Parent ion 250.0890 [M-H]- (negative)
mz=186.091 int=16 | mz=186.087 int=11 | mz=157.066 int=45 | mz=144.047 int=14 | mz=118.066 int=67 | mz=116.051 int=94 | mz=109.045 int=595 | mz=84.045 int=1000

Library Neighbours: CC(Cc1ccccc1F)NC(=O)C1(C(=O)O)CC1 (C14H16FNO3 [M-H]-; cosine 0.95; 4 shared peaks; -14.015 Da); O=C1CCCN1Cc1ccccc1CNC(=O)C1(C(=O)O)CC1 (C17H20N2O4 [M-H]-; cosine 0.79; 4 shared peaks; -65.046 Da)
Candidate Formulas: C13H14FNO3 (+2.0 ppm), C10H15F2NO4 (-2.5 ppm), C6H17N7S2 (-9.6 ppm); 17 CHNOPSFCl formulas within 10 ppm
Formula: C13H14FNO3
Smiles: O=C(O)C1(C(=O)NCCc2ccccc2F)CC1
Instrument: Bruker timsTOF Pro 2
Collision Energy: 40 eV
Ccs: 159.4
